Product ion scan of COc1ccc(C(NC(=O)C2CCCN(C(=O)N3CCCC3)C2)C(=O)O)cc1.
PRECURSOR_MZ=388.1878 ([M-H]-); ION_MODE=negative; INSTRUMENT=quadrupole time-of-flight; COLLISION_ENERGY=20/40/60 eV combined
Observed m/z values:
STRONG: m/z 344.1984 / 218.1190
MEDIUM: m/z 120.0458 / 273.1247 / 230.1189 / 110.0610 / 188.0718 / 118.0299
WEAK: m/z 329.1740 / 134.0609 / 328.1672
CCS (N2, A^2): 201.5
